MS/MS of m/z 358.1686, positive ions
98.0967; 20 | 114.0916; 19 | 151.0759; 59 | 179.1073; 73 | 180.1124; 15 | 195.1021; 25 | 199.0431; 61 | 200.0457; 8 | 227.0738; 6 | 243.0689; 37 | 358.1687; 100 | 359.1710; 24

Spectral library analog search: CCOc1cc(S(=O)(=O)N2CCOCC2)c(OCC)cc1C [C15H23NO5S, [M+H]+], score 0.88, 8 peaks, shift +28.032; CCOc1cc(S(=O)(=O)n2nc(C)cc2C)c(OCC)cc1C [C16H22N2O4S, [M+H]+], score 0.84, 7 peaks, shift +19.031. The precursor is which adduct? [M+H]+. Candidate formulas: C17H27NO5S (+0.9 ppm), C15H30ClFNO3P (-6.3 ppm), C14H31NO5S2 (-8.5 ppm), C12H25ClFN5O4 (+9.6 ppm); 52 CHNOPSFCl formulas within 10 ppm. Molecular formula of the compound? C17H27NO5S. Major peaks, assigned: 243.0689 C11H15O4S+, 227.0738 C11H15O3S+, 199.0431 C9H11O3S+, 179.1073 C11H15O2+, 151.0759 C9H11O2+, 114.0916 C6H12NO+, 98.0967 C6H12N+. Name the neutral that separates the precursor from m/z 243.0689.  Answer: C6H13NO. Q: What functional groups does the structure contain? sulfonamide; benzene ring; morpholine. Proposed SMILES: CCOc1cc(S(=O)(=O)N2CC(C)OC(C)C2)c(OCC)cc1C. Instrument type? Bruker timsTOF Pro 2. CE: 20 eV. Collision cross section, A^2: 183.4.
